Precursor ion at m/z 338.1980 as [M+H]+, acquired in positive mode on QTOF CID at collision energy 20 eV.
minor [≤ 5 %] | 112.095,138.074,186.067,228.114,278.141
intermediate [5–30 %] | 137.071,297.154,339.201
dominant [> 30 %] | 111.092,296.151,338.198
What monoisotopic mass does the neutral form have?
337.1903
Identify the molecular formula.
C19H23N5O
Canonical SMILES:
Cc1nn(C)c(C)c1C(=O)Nc1cc(-c2ccccc2)nn1C(C)C
Exam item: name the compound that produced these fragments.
1,3,5-trimethyl-N-[3-phenyl-1-(propan-2-yl)-1H-pyrazol-5-yl]-1H-pyrazole-4-carboxamide
